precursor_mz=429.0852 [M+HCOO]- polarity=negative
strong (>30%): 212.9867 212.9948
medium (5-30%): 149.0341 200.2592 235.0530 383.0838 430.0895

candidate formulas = C16H15F3N4O2S (+0.6 ppm), C13H17Cl2F3N6 (+6.8 ppm), C14H17FN6O2S2 (+8.2 ppm), C15H17ClN4O6 (+8.7 ppm); 184 CHNOPSFCl formulas within 10 ppm
formula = C16H15F3N4O2S
smiles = Cn1cc(S(=O)(=O)N2CCn3c(cc4ccccc43)C2)c(C(F)(F)F)n1
name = 1-methyl-4-{1H,2H,3H,4H-pyrazino[1,2-a]indole-2-sulfonyl}-3-(trifluoromethyl)-1H-pyrazole
instrument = Bruker timsTOF Pro 2
collision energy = 20 eV
ccs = 201.3
